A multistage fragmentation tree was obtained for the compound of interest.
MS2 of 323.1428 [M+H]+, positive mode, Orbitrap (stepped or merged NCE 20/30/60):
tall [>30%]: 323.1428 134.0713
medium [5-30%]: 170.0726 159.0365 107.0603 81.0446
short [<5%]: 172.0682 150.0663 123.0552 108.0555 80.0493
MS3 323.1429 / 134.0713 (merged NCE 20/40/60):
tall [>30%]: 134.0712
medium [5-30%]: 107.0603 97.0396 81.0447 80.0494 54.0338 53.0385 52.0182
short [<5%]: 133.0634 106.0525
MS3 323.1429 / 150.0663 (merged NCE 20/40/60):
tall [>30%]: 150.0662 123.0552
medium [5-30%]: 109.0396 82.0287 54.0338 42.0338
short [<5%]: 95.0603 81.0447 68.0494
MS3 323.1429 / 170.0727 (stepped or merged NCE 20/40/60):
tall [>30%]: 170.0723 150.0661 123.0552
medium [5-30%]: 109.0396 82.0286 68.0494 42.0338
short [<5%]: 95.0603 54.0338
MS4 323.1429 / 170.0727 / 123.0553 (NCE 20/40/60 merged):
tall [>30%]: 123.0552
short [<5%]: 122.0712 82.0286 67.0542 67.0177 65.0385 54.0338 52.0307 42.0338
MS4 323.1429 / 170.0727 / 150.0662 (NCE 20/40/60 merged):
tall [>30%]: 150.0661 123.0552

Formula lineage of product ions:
C14H17F2N6O+, minus C7H9F2N3O gives C7H8N3+
C14H17F2N6O+, minus C7H9F2N3 gives C7H8N3O+
C14H17F2N6O+, minus C7H8FN3 gives C7H9FN3O+, minus CH2FN gives C6H7N2O+
C14H17F2N6O+, minus C7H8FN3 gives C7H9FN3O+, minus FH gives C7H8N3O+
{"formula": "C14H16F2N6O", "smiles": "CN(C(=O)c1cn(C)nc1C(F)F)C1CN(c2cnccn2)C1"}
